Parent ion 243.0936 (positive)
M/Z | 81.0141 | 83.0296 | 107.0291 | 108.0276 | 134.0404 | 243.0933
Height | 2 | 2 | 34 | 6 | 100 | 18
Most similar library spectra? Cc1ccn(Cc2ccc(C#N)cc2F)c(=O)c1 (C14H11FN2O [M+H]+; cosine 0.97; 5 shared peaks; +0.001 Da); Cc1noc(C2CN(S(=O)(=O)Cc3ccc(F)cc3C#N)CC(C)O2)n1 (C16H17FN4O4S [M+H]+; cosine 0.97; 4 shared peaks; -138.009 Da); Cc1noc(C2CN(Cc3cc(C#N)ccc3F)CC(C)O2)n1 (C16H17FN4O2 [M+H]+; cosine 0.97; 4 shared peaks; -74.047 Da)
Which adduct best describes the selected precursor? [M+H]+
Candidate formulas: C14H11FN2O (+3.2 ppm), C9H17F2O3P (-8.3 ppm), C10H20Cl2O2 (+9.5 ppm); 18 CHNOPSFCl formulas within 10 ppm
What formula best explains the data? C14H11FN2O
Output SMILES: Cc1cccn(Cc2ccc(C#N)cc2F)c1=O
MS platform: Bruker timsTOF Pro 2
CE: stepped 20/40/60 eV
Collision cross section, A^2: 155.0
